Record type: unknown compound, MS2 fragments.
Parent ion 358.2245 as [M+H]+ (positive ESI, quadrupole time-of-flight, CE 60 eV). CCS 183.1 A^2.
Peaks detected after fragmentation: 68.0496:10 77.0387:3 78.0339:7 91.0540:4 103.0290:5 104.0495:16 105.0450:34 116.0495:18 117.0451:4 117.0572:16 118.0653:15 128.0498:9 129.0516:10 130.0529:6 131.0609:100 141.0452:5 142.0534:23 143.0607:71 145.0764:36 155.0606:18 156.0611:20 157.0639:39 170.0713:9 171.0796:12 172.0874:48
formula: C19H27N5O2
smiles: CN(C)C(=O)CC1(O)CCCN(Cc2cn(C)nc2-c2cccnc2)C1
